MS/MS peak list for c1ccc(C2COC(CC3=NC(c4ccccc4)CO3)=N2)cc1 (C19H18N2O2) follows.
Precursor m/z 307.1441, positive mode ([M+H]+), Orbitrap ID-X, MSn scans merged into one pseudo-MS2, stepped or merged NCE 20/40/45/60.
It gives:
big peaks, >30%: 103.0541 [C8H7+] 120.0806 [C8H10N+] 307.1437 [C19H19N2O2+] | mid-size peaks, 5-30%: 51.0229 77.0385 [C6H5+] 91.0541 [C7H7+] 95.0490 188.0705 [C11H10NO2+]
